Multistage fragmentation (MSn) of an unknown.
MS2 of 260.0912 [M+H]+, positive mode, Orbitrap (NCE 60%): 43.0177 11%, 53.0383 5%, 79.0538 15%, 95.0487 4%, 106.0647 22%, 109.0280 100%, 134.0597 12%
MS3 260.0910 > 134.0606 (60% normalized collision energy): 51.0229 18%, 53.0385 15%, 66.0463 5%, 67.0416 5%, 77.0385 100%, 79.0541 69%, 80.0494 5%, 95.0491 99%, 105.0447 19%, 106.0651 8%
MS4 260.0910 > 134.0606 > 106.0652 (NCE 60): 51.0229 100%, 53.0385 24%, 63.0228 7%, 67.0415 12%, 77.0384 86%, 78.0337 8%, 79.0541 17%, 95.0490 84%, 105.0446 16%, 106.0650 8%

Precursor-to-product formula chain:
C14H14NO4+ -(C6H6O3)-> C8H8NO+ -(CO)-> C7H8N+
1. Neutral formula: C14H13NO4
2. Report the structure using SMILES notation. Cc1cccc(C(=O)O)c1NC(=O)c1ccoc1C
